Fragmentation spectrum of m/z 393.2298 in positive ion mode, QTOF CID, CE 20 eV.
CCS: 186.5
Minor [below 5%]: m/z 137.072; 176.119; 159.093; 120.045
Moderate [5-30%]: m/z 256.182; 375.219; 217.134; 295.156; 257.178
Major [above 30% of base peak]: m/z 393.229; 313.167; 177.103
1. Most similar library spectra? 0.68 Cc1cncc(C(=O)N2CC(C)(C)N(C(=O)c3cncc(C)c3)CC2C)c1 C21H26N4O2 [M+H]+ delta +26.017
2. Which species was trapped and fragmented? [M+H]+
3. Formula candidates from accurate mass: C20H29FN4O3 (+0.4 ppm), C23H28N4O2 (+3.3 ppm), C16H33FN6S2 (+8.4 ppm); 54 CHNOPSFCl formulas within 10 ppm
4. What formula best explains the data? C23H28N4O2
5. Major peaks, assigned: 375.219 C23H27N4O+, 313.167 C17H21N4O2+, 256.182 C16H22N3+, 217.134 C13H17N2O+, 177.103 C10H13N2O+
6. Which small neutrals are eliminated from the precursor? H2O (water) to 375.219
7. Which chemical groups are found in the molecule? amide, pyridine, piperazine
8. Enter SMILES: Cc1cccc(C(=O)N2CC3(CCCC3)N(C(=O)c3cccc(C)n3)CC2C)n1
9. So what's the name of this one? 8-methyl-6,9-bis(6-methylpyridine-2-carbonyl)-6,9-diazaspiro[4.5]decane
